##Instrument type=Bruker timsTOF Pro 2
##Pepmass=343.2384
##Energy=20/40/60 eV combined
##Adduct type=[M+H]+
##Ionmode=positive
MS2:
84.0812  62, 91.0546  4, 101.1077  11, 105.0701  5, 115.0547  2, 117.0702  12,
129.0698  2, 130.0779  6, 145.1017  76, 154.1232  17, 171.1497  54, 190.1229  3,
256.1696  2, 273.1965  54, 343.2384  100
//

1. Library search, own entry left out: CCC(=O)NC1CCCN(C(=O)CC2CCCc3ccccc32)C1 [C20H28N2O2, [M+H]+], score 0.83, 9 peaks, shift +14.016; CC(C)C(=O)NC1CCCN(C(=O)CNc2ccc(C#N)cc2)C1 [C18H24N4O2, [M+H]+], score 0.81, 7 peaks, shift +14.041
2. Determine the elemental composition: C21H30N2O2
3. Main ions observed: 171.1497 C9H19N2O+; 145.1017 C11H13+; 84.0812 C5H10N+
4. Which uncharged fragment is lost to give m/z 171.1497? C12H12O
5. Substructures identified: amide, benzene ring, piperidine
6. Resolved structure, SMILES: CC(C)C(=O)N1CCC(NC(=O)Cc2ccc3c(c2)CCCC3)CC1
